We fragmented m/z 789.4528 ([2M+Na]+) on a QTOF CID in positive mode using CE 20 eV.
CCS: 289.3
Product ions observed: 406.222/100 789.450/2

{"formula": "C21H29N5O2", "precursor_ion": "C42H58N10NaO4+", "fragments": "406.222 C21H29N5NaO2+"}
